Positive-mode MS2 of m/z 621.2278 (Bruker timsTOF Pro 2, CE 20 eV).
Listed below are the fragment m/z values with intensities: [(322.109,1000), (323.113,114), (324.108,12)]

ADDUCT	[2M+Na]+
FORMULA	C14H21NO4S
FRAGMENTS	322.109 C14H21NNaO4S+
